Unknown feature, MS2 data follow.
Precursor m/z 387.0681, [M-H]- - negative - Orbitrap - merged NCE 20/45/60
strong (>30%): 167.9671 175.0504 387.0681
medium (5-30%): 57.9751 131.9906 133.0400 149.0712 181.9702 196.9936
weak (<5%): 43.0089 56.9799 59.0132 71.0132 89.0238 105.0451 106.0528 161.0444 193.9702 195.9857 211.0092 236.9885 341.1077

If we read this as [M-H]-, the neutral should be 387.0681 + 1.0073 = 388.0754 Da.
Of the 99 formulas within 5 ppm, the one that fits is C18H17ClN4O2S (-1.8 ppm, RDBE 12).
Interpretation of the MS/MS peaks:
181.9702 C7H3ClN2S-, loss of C11H13N2O2
175.0504 C9H7N2O2-, loss of C9H9ClN2S
167.9671 C7H3ClNS-, loss of C11H13N3O2
149.0712 C8H9N2O-, loss of C10H7ClN2OS
133.0400 C7H5N2O-, loss of C11H11ClN2OS
131.9906 C7H2NS-, loss of C11H14ClN3O2
Which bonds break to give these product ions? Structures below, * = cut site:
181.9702 *N(*)c1nc2c(Cl)cccc2s1
175.0504 *C(=O)Nc1ccc(NC(C)=O)cc1
167.9671 *c1nc2c(Cl)cccc2s1
149.0712 *Nc1ccc(NC(C)=O)cc1
The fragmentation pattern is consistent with CC(=O)Nc1ccc(NC(=O)CN(C)c2nc3c(Cl)cccc3s2)cc1, formula C18H17ClN4O2S.
